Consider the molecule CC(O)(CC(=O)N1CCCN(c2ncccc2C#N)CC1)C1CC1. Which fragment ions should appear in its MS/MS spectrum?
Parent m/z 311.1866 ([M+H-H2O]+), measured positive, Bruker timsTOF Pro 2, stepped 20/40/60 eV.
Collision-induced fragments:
81.0700 = 23.6 = C6H9+
109.0651 = 37.9 = C7H9O+
132.0562 = 35.6 = C7H6N3+
146.0719 = 46.0 = C8H8N3+
160.0874 = 31.3 = C9H10N3+
203.1296 = 25.2 = C11H15N4+
229.1089 = 53.6 = C12H13N4O+
311.1869 = 100.0 = C18H23N4O+
Ion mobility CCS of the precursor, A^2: 170.2
